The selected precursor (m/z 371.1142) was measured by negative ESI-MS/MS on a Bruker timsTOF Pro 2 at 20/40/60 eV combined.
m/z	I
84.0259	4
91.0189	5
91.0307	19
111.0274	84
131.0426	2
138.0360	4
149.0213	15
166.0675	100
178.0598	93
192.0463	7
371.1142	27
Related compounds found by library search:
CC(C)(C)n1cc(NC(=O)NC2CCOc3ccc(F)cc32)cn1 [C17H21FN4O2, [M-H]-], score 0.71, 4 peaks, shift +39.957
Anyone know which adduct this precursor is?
[M-H]-
Possible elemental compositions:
C16H16F4N4O2 (+1.4 ppm), C18H22F2O4S (+2.1 ppm), C22H14F2N4 (+7.6 ppm); 117 CHNOPSFCl formulas within 10 ppm
So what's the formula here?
C16H16F4N4O2
What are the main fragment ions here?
192.0463 C10H7FNO2-, 178.0598 C6H7F3N3-, 166.0675 C9H9FNO-, 91.0307 C5H3N2-, 91.0189 C6H3O-
Functional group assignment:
urea; benzene ring; pyrazole; trifluoromethyl; aryl fluoride
Annotated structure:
CCn1ncc(NC(=O)NC2CCOc3c(F)cccc32)c1C(F)(F)F
